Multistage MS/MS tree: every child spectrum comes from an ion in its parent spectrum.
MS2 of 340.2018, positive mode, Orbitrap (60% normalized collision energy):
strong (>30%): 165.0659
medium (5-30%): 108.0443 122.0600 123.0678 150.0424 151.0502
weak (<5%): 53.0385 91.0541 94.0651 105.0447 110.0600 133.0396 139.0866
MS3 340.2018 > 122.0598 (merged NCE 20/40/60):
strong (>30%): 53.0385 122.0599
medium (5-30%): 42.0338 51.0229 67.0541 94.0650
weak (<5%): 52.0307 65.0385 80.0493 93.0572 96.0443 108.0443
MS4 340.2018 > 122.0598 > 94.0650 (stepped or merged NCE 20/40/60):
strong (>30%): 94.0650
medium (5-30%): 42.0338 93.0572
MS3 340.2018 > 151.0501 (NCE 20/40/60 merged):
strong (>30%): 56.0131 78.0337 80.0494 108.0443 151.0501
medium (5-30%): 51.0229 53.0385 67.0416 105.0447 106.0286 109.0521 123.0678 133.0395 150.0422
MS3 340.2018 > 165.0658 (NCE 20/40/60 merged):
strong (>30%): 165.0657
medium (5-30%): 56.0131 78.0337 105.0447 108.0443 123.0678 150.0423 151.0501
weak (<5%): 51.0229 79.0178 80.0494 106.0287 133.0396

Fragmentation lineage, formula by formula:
C20H26N3O2+ -(C13H18N2O)-> C7H8NO+ -(CO)-> C6H8N+
C20H26N3O2+ -(C13H19N)-> C7H7N2O2+
C20H26N3O2+ -(C12H17N)-> C8H9N2O2+
ADDUCT	[M+H]+
FORMULA	C20H25N3O2
SMILES	COc1ccc(CNC(=O)NC2CCC(c3ccccc3)CC2)cn1
